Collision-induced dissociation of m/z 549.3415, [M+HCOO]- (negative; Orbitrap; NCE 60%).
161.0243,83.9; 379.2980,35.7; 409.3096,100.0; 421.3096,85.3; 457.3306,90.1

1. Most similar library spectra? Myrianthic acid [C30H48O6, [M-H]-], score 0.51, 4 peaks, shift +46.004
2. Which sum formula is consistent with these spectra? C30H48O6
3. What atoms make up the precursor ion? C31H49O8-
4. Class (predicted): Triterpenoids
5. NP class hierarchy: Terpenoids > Triterpenoids
6. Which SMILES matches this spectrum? CC1(C)CCC2(C(=O)O)CCC3(C)C(=CCC4C5(C)CC(O)C(O)C(C)(CO)C5CCC43C)C2C1O
7. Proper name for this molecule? arjungenin
8. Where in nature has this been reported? Vochysia divergens, Terminalia engleri, Terminalia chebula, Terminalia arjuna and 9 more
